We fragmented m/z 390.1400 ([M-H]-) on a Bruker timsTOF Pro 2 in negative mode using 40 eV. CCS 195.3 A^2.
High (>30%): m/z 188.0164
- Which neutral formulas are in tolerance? C15H26ClF4N3S (+0.2 ppm), C21H21N5OS (+1.5 ppm), C11H22N9O5P (-2.2 ppm), C20H23ClFN3O2 (+2.5 ppm), C12H28Cl2FN7S (-3.9 ppm); 108 CHNOPSFCl formulas within 10 ppm
- So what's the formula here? C21H21N5OS
- Detected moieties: amide; thioether; benzene ring; piperidine; imidazole
- What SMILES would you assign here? O=C(C(Sc1nnc2[nH]c3ccccc3n12)c1ccccc1)N1CCCCC1
